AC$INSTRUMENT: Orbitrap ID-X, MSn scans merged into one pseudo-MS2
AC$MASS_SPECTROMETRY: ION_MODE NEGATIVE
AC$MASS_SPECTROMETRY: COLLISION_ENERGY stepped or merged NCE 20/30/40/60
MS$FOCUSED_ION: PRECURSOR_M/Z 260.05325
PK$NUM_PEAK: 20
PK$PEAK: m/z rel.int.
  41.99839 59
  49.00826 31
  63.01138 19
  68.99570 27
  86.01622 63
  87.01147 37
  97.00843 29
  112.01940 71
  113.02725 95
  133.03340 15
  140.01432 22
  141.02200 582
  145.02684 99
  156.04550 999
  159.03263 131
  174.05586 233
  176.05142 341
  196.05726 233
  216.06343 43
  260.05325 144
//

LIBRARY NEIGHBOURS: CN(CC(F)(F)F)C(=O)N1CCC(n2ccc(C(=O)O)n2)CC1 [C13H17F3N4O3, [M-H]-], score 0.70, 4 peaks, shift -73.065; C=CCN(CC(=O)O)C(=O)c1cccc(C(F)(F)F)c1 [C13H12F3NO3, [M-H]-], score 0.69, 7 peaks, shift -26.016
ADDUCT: [M-H]-
FORMULA: C11H10F3NO3
PRECURSOR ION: C11H9F3NO3-
FRAGMENTS: 196.05726 C10H8F2NO-; 176.05142 C10H7FNO-; 174.05586 C10H8NO2-; 159.03263 C9H5NO2-; 156.04550 C10H6NO-; 145.02684 C7H4F3-; 113.02725 C8H3N-; 112.01940 C8H2N-
SMILES: CN(CC(=O)O)C(=O)c1cccc(C(F)(F)F)c1
